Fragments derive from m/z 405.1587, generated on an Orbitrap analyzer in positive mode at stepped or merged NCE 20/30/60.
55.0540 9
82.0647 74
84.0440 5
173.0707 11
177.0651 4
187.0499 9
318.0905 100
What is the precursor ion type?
[M+H]+
Formula:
C19H24N4O4S
Proposed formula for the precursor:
C19H25N4O4S+
Determine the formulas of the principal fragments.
318.0905 C15H16N3O3S+, 173.0707 C10H9N2O+, 84.0440 C4H6NO+, 82.0647 C5H8N+, 55.0540 C4H7+
Losses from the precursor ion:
C4H9NO (morpholine) to 318.0905
Canonical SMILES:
O=c1ccc(-c2ccccc2)nn1C1CCN(S(=O)(=O)N2CCOCC2)CC1
